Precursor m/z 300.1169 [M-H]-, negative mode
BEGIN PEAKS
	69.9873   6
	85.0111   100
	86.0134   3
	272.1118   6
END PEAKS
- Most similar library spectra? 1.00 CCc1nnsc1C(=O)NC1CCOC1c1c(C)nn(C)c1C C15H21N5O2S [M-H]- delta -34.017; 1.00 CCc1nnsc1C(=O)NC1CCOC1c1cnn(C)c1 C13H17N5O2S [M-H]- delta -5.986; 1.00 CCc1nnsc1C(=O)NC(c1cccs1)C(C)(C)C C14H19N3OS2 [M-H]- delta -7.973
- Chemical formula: C16H19N3OS
- Elucidated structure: CCc1nnsc1C(=O)NCC1CCCc2ccccc21
- Compound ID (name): 4-ethyl-N-[(1,2,3,4-tetrahydronaphthalen-1-yl)methyl]-1,2,3-thiadiazole-5-carboxamide
- MS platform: Bruker timsTOF Pro 2
- Energy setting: 20 eV
- CCS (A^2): 194.3
